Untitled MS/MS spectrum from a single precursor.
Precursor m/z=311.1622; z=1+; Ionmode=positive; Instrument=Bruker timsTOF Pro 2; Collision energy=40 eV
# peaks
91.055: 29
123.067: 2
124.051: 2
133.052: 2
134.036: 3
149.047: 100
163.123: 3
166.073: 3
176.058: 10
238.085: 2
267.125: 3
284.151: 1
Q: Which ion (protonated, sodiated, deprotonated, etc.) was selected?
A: [M+H]+
Q: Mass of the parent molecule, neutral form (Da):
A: 310.1542
Q: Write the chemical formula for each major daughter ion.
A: 176.058 C7H6N5O+, 134.036 C6H4N3O+, 91.055 C7H7+
Q: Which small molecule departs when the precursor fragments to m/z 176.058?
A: C9H13N
Q: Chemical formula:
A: C16H18N6O
Q: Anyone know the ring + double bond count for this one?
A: 11
Q: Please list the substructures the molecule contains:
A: amide; benzene ring; pyrazole
Q: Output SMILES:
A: Cn1ncc(C(=O)NCCCc2ccccc2)c1-n1cnnc1
